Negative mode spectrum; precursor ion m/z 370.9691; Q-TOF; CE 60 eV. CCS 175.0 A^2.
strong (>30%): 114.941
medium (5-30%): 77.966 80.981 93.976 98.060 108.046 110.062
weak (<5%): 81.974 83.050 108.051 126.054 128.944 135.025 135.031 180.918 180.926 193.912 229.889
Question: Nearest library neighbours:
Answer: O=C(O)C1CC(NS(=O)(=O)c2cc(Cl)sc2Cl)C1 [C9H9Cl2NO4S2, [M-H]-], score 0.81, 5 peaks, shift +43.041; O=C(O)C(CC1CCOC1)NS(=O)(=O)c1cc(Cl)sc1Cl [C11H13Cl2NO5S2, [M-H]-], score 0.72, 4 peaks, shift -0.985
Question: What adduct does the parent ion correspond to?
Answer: [M-H]-
Question: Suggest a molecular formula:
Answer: C11H14Cl2N2O4S2
Question: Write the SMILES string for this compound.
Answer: C(NS(=O)(=O)c1cc(Cl)sc1Cl)C1(C(N)=O)CCOCC1
Question: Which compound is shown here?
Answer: 4-[(2,5-dichlorothiophene-3-sulfonamido)methyl]oxane-4-carboxamide
